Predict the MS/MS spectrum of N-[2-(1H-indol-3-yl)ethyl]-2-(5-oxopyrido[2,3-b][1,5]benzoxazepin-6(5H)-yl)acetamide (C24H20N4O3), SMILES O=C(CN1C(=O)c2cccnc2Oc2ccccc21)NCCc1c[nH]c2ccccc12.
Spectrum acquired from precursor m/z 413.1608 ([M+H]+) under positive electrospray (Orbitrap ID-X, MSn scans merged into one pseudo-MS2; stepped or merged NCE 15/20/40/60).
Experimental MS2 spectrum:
51.0229   4
78.0338   16
96.0443   3
114.0463   3
115.0541   5
140.0494   4
141.0572   2
142.0651   2
169.0522   18
169.0760   2
170.0600   4
197.0471   21
197.0708   9
198.0549   13
225.0659   100
253.0607   64
